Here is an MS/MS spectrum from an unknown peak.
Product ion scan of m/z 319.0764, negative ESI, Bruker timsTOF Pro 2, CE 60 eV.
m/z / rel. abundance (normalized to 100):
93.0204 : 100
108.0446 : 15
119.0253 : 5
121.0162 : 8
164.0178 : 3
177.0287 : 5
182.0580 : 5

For [M-H]- the neutral molecule weighs 319.0764 + 1.0073 = 320.0837.
Mass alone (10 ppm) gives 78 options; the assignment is C15H16N2O4S, error +1.9 ppm, RDBE 9.
Fragment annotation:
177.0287 C8H5N2O3-, loss of C7H10OS
121.0162 C6H3NO2-, loss of C9H12NO2S
119.0253 C6H3N2O-, loss of C9H12O3S
108.0446 C6H6NO-, loss of C9H9NO3S
The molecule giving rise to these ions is CCC(NC(=O)c1cc(OC)cc(C(=O)O)n1)c1cccs1 (C15H16N2O4S).
Any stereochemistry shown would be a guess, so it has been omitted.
